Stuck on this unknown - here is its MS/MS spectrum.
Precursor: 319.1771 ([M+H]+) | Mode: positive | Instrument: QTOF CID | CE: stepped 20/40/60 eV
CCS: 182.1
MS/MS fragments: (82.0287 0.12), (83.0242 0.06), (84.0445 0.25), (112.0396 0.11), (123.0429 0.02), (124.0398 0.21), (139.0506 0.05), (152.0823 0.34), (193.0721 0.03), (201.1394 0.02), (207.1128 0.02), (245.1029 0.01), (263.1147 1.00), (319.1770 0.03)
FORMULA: C16H22N4O3
SMILES: CCCc1nc(-c2noc(C3CC(=O)N(C(C)(C)C)C3)n2)co1
